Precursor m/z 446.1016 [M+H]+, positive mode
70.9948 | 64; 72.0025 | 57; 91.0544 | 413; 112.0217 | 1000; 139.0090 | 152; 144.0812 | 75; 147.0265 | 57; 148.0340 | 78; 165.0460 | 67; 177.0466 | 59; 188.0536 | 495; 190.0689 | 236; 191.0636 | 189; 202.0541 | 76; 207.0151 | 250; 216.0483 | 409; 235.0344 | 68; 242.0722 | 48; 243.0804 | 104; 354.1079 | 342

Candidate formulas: C21H20FN3O3S2 (+2.9 ppm), C21H15N7O3S (-3.1 ppm), C12H19F3N7O4PS (+7.7 ppm); 297 CHNOPSFCl formulas within 10 ppm. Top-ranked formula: C21H20FN3O3S2. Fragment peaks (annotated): 354.1079 C19H17FN3OS+, 216.0483 C12H10NOS+, 191.0636 C10H11N2S+, 190.0689 C11H12NS+, 188.0536 C8H11FNOS+, 139.0090 C6H5NOS+, 112.0217 C5H6NS+, 91.0544 C7H7+. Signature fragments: 91.0544 = benzyl/tropylium. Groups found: amide; aniline nitrogen; sulfonamide; benzene ring; thiazole; aryl fluoride. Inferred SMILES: Cc1nc(Cc2ccccc2)sc1C(=O)Nc1ccc(F)c(N2CCCS2(=O)=O)c1. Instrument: Bruker timsTOF Pro 2. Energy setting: 60 eV. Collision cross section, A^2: 192.1.
